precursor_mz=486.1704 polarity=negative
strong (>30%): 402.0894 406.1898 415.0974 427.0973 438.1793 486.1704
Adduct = [M-H]-
Neutral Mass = 487.1790
Candidate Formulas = C25H25N7O2S (-2.8 ppm), C13H31F2N5O10S (+3.5 ppm), C23H32F2NO4PS (+3.9 ppm), C21H28ClF2N5O4 (-4.3 ppm), C13H30F4N7O4PS (+4.7 ppm); 144 CHNOPSFCl formulas within 5 ppm
Formula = C25H25N7O2S
Precursor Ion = C25H24N7O2S-
Rdbe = 17
Name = 4-(5-(4-Methylpiperazin-1-yl)-1H,1'H-[2,5'-bibenzo[d]imidazol]-2'-yl)benzenesulfonamide
Smiles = CN1CCN(c2ccc3nc(-c4ccc5nc(-c6ccc(S(N)(=O)=O)cc6)[nH]c5c4)[nH]c3c2)CC1
Instrument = Orbitrap ID-X
Collision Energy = 60% (normalized)
